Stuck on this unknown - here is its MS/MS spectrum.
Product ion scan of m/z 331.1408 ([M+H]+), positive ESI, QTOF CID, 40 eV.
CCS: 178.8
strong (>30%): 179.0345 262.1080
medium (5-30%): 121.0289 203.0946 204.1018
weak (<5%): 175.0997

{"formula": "C16H18N4O4", "smiles": "O=C(O)COc1ccc(C(=O)N2CCCC2Cn2cncn2)cc1"}
